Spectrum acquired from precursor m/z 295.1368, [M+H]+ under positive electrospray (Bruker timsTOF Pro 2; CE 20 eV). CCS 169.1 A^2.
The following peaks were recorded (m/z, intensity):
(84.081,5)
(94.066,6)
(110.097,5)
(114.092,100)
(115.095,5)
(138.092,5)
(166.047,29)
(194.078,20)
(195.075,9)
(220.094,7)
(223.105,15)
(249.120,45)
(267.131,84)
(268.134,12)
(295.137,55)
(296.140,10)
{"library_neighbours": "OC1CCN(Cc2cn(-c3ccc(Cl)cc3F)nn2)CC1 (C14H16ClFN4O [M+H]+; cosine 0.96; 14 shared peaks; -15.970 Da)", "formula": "C14H16F2N4O", "fragments": "114.092 C6H12NO+; 84.081 C5H10N+", "name": "1-{[1-(2,6-difluorophenyl)-1H-1,2,3-triazol-4-yl]methyl}piperidin-4-ol", "smiles": "OC1CCN(Cc2cn(-c3c(F)cccc3F)nn2)CC1"}
